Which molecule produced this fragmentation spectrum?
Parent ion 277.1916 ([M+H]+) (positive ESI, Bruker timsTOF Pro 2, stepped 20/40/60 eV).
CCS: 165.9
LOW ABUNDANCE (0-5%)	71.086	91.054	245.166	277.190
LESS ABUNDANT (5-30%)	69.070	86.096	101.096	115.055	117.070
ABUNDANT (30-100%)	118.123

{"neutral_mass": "276.1838", "formula": "C16H24N2O2", "smiles": "COCC(NC(=O)NC1Cc2ccccc2C1)C(C)C"}
